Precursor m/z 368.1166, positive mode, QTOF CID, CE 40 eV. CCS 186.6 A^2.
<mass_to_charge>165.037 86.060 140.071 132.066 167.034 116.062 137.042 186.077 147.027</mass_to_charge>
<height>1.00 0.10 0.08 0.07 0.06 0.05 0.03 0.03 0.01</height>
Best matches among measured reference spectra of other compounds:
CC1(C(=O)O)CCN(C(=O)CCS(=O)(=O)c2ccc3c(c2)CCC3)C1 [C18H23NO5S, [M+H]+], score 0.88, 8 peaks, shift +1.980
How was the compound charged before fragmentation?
[M+H]+
Best-fit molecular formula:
C17H21NO6S
Can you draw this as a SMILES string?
O=C(O)C1CN(C(=O)CCS(=O)(=O)c2ccc3c(c2)CCC3)CCO1
